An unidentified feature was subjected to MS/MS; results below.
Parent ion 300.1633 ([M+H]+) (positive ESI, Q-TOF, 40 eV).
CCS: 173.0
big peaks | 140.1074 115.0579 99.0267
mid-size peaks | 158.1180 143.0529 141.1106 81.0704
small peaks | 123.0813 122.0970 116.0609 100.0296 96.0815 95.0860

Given [M+H]+, one obtains M = 300.1633 - 1.0073 = 299.1560 Da.
Even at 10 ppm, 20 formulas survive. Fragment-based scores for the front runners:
C15H25NO3S +1.7 ppm, 94%
C9H26N5O2PS +5.2 ppm, 93%
C13H22FN5S -6.6 ppm, 49%
C8H22FN7O2S +6.9 ppm, 92%
C13H24F3NOS +9.9 ppm, 84%
Result: C15H25NO3S (+1.7 ppm, RDBE 4). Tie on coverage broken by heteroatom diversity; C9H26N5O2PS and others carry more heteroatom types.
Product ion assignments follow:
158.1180 C8H16NO2+, loss of C7H10OS
143.0529 C7H11OS+, loss of C8H15NO2
140.1074 C8H14NO+, loss of C7H12O2S
123.0813 C8H11O+, loss of C7H15NO2S
122.0970 C8H12N+, loss of C7H14O3S
115.0579 C6H11S+, loss of C9H15NO3
99.0267 C5H7S+, loss of C10H19NO3
81.0704 C6H9+, loss of C9H17NO3S
Likely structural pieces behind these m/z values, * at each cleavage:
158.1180 *N1CCCCC1CCC(=O)O
143.0529 *C(=O)CC1CCSCC1
115.0579 *CC1CCSCC1
99.0267 *C1CCSCC1
Hit: 3-{1-[2-(thian-4-yl)acetyl]piperidin-2-yl}propanoic acid, C15H25NO3S, O=C(O)CCC1CCCCN1C(=O)CC1CCSCC1
